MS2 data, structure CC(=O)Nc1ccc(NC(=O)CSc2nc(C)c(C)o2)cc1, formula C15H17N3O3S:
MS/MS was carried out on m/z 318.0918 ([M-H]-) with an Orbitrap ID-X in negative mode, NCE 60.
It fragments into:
41.998, 3% CNO-; 54.034, 3% C3H4N-; 57.975, 78% CNS-; 94.029, 8% C5H4NO-; 96.045, 8% C5H6NO-; 126.011, 7%; 127.014, 6%; 128.017, 100% C5H6NOS-; 131.048, 11%; 132.069, 4% C8H8N2-; 133.040, 10% C7H5N2O-; 133.076, 3% C8H9N2-; 149.071, 23% C8H9N2O-; 159.056, 3% C9H7N2O-; 173.071, 3% C10H9N2O-; 174.066, 25%; 175.050, 3% C9H7N2O2-; 175.087, 53% C10H11N2O-; 244.108, 7%
